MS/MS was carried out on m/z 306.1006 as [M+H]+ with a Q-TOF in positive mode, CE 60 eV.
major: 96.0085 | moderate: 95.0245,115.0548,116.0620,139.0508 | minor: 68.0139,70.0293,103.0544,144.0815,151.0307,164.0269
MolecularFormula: C15H16ClN3O2. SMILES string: O=C(NCCN1CCc2c(Cl)cccc2C1)c1ccon1.
